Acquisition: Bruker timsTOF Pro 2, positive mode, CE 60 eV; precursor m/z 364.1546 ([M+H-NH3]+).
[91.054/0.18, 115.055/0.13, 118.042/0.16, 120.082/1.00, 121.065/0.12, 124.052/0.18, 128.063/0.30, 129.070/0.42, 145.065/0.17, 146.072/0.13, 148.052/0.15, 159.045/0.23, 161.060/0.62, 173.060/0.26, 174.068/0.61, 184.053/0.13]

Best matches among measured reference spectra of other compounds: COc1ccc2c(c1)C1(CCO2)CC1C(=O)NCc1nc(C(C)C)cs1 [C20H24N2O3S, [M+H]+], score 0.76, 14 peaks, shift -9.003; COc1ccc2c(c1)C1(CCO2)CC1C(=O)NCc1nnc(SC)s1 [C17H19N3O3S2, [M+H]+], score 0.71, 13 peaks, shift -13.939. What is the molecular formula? C22H24N2O4. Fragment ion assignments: 174.068 C11H10O2+, 173.060 C11H9O2+, 161.060 C10H9O2+, 159.045 C10H7O2+, 129.070 C10H9+, 128.063 C10H8+, 120.082 C8H10N+, 91.054 C7H7+. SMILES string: COc1ccc2c(c1)C1(CCO2)CC1C(=O)NC(C)(C(N)=O)c1ccccc1.
